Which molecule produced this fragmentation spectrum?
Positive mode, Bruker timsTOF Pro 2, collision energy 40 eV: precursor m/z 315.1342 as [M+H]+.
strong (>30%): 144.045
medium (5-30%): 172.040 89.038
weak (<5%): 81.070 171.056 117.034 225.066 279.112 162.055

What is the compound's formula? C17H18N2O4
Structural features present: carboxylic acid, amide, benzene ring, pyridine
Suggested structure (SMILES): O=C(NC1CCCC(C(=O)O)C1)c1cc2ccccc2c(=O)[nH]1
Proposed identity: (1R,3S)-3-(1-oxo-1,2-dihydroisoquinoline-3-amido)cyclohexane-1-carboxylic acid
